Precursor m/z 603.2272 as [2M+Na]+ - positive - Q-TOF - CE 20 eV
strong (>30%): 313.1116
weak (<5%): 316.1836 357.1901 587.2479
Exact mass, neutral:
290.1201
Anyone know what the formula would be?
C14H18N4OS
Elemental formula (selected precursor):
C28H36N8NaO2S2+
